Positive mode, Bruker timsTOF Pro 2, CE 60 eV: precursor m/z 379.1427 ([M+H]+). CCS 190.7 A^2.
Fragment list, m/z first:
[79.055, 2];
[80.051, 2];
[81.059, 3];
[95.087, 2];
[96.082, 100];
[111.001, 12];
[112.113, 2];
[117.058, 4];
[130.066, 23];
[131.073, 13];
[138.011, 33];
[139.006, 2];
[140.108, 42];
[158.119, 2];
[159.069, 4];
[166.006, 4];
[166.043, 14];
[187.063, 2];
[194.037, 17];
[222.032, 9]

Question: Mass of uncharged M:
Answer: 378.1346
Question: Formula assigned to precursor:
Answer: C19H24ClN2O4+
Question: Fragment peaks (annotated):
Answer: 194.037 C10H9ClNO+; 140.108 C8H14NO+; 138.011 C7H5ClN+; 130.066 C9H8N+; 96.082 C6H10N+
Question: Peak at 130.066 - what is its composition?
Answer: C9H8N+
Question: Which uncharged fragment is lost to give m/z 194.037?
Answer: C9H15NO3
Question: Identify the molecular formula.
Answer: C19H23ClN2O4
Question: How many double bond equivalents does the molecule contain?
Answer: 9
Question: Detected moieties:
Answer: carboxylic acid; amide; lactam; benzene ring; piperidine; aryl chloride
Question: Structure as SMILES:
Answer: O=C(O)CCC1CCCN(C(=O)C2CCN(c3ccc(Cl)cc3)C2=O)C1
